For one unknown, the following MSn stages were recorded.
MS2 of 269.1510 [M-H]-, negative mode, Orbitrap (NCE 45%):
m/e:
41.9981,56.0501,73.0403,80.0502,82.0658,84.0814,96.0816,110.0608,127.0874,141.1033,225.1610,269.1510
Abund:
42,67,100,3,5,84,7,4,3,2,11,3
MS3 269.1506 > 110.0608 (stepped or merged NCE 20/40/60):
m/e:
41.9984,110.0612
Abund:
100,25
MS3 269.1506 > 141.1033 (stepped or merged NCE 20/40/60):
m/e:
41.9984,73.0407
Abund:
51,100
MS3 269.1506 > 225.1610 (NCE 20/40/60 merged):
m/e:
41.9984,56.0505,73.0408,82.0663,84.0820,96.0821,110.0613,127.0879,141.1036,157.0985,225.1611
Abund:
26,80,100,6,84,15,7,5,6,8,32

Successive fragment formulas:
C13H21N2O4- -(C7H13NO3)-> C6H8NO-
C13H21N2O4- -(C6H8O3)-> C7H13N2O-
C13H21N2O4- -(CO2)-> C12H21N2O2-
Q: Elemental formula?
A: C13H22N2O4
Q: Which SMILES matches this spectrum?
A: O1CCC(N(C)C(=O)N2CCCC(C(=O)O)C2)CC1
